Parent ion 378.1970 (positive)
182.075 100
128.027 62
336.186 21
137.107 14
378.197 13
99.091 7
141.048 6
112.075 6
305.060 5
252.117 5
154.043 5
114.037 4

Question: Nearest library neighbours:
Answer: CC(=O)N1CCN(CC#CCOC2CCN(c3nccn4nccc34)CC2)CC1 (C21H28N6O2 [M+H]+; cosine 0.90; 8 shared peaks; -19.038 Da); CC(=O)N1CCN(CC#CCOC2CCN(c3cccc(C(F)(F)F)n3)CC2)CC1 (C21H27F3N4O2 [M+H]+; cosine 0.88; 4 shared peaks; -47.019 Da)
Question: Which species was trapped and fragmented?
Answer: [M+H]+
Question: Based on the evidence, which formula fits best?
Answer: C18H27N5O2S
Question: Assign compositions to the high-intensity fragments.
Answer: 336.186 C16H26N5OS+; 182.075 C8H12N3S+; 137.107 C8H13N2+; 128.027 C4H6N3S+; 99.091 C5H11N2+
Question: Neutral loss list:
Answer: C2H2O (ketene) to 336.186
Question: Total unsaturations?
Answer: 8
Question: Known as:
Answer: 1-[4-(4-{[1-(3-methyl-1,2,4-thiadiazol-5-yl)piperidin-4-yl]oxy}but-2-yn-1-yl)piperazin-1-yl]ethan-1-one
Question: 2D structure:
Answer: C(C#CCN1CCN(C(C)=O)CC1)OC1CCN(c2nc(C)ns2)CC1
Question: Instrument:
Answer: Orbitrap ID-X
Question: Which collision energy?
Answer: NCE 45
